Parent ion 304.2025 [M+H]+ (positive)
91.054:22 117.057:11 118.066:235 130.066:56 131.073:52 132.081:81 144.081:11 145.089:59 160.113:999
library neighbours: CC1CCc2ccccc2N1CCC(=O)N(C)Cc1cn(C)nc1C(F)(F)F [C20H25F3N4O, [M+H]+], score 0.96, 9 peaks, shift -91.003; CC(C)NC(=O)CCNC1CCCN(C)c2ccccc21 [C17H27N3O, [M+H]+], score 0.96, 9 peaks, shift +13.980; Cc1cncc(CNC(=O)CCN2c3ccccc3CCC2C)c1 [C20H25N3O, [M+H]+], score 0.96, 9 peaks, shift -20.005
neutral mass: 303.1947
candidate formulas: C17H25N3O2 (+1.8 ppm), C14H26FN3O3 (-2.0 ppm), C12H26ClN7 (+4.6 ppm), C14H29N3O2S (-9.3 ppm); 10 CHNOPSFCl formulas within 10 ppm
formula: C17H25N3O2
smiles: CCNC(=O)CNC(=O)CCN1c2ccccc2CCC1C
instrument: Bruker timsTOF Pro 2
collision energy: 40 eV
ccs: 173.1
